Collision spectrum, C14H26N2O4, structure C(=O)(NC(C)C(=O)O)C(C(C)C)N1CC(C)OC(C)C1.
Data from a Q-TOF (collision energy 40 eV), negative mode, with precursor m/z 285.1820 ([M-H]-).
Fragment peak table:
MINOR at m/z 197.1681 [C11H21N2O-], 126.0911 [C7H12NO-].
INTERMEDIATE at m/z 155.1197 [C8H15N2O-], 128.1085 [C7H14NO-].
DOMINANT at m/z 88.0403 [C3H6NO2-].
CCS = 177.5
